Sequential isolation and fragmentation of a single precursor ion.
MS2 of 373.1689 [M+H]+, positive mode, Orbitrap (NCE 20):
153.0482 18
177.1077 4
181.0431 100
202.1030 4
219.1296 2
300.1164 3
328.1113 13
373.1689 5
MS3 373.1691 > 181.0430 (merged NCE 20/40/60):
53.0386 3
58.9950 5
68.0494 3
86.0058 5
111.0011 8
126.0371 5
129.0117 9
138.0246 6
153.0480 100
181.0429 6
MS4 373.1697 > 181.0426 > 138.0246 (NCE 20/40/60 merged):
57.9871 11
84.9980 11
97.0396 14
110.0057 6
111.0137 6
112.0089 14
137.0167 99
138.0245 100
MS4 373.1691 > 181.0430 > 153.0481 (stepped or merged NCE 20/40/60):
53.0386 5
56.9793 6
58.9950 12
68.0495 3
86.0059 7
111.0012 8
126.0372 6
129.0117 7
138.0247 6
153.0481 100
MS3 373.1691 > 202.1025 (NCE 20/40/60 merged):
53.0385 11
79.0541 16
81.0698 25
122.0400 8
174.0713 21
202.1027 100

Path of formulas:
C19H25N4O2S+ -(C11H16N2O)-> C8H9N2OS+ -(C2H3O)-> C6H6N2S+
C19H25N4O2S+ -(C11H16N2O)-> C8H9N2OS+ -(CO)-> C7H9N2S+
{"formula": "C19H24N4O2S", "name": "N,N-dimethyl-3-phenyl-2-{[1-(1,3-thiazol-2-yl)pyrrolidin-2-yl]formamido}propanamide", "smiles": "CN(C)C(=O)C(Cc1ccccc1)NC(=O)C1CCCN1c1nccs1"}
